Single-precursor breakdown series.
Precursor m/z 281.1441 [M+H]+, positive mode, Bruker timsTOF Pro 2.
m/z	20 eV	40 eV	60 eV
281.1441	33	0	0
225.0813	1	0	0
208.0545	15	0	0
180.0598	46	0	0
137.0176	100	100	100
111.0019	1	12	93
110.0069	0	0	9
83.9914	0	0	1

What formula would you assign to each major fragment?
208.0545 C9H10N3OS+, 180.0598 C8H10N3S+, 137.0176 C6H5N2S+
Formula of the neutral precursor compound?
C13H20N4OS
2D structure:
c1c(CN(C)CC(=O)NC(C)(C)C)nc2sccn12
